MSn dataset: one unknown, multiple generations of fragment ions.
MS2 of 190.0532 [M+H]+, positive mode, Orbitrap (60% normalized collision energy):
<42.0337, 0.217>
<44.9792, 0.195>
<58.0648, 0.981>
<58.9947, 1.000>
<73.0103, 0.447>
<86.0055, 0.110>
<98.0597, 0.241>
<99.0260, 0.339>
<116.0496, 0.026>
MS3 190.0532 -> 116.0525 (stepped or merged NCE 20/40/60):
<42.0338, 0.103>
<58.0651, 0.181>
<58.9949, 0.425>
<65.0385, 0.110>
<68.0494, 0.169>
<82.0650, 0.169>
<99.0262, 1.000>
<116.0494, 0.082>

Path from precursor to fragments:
C7H12NO3S+ -(C2H2O3)-> C5H10NS+
Formula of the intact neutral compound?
C7H11NO3S
Identify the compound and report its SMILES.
CC1(C)SCC(C(=O)O)NC1=O
